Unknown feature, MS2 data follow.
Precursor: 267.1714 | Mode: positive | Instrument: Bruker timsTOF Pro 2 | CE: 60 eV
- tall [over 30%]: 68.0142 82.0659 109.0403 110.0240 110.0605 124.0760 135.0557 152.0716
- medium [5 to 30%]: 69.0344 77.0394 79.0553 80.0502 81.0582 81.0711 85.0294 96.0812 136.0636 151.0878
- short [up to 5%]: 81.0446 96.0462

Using [M+H]+, the arithmetic 267.1714 - 1.0073 gives 266.1641 Da for M.
The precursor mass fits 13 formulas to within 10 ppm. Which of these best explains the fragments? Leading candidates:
C14H22N2O3 +4.1 ppm, 99%
C12H19FN6 -5.3 ppm, 28%
C7H19FN8O2 +9.9 ppm, 53%
Formula C14H22N2O3 matches the most product ion signal (+4.1 ppm, 5 rings plus double bonds).
Major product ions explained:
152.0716 C8H10NO2+, loss of C6H13NO
135.0557 C7H7N2O+, loss of C7H16O2
124.0760 C7H10NO+, loss of C7H13NO2
110.0605 C6H8NO+, loss of C8H15NO2
110.0240 C5H4NO2+, loss of C9H19NO
109.0403 C5H5N2O+, loss of C9H18O2
82.0659 C5H8N+, loss of C9H15NO3
79.0553 C6H7+, loss of C8H16N2O3
68.0142 C3H2NO+, loss of C11H21NO2
Suggested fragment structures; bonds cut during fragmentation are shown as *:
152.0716 *C(=O)c1nc(C(C)C)oc1C
124.0760 *c1nc(C(C)C)oc1C
110.0240 *C(=O)c1nc(*)oc1C
Hence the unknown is Cc1oc(C(C)C)nc1C(=O)NC1COCC1(C)C, corresponding to C14H22N2O3.
